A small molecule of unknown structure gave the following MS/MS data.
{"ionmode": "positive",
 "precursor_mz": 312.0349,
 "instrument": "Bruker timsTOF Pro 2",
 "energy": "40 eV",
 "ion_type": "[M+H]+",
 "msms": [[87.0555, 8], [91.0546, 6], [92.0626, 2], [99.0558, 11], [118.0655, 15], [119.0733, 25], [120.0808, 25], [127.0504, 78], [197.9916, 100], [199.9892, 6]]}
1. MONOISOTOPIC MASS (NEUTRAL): 311.0269
2. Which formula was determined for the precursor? C12H15BrN3O2+
3. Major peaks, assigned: 197.9916 C8H9BrN+, 127.0504 C5H7N2O2+, 120.0808 C8H10N+
4. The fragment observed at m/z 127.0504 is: C5H7N2O2+
5. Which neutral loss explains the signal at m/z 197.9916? C4H6N2O2
6. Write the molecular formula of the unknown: C12H14BrN3O2
7. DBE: 7
8. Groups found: amide; imide; aniline nitrogen; urea; benzene ring; aryl bromide
9. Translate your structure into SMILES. Cc1ccc(Br)c(NCC(=O)N2CCNC2=O)c1
10. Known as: 1-{2-[(2-bromo-5-methylphenyl)amino]acetyl}imidazolidin-2-one
